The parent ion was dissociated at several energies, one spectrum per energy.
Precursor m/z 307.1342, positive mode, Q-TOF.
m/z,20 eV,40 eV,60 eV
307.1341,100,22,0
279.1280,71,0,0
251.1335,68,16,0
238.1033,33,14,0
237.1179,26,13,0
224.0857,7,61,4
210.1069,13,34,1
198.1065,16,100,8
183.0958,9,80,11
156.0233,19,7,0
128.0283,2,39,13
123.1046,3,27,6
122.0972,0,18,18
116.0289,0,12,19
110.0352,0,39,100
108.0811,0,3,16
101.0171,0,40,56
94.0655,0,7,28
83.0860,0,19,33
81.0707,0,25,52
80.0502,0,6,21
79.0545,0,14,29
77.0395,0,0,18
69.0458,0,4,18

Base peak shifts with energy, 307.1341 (C13H19N6OS+) first, then 110.0352 (C4H4N3O+) at the top of the ramp.
ADDUCT: [M+H]+
FRAGMENTS: 224.0857 C10H14N3OS+, 198.1065 C9H16N3S+, 183.0958 C9H15N2S+, 156.0233 C5H6N3OS+, 128.0283 C4H6N3S+, 116.0289 C3H6N3S+, 110.0352 C4H4N3O+, 101.0171 C3H5N2S+
FORMULA: C13H18N6OS
SMILES: Cc1n[nH]nc1C(=O)Nc1nnc(CC2CCCCC2)s1
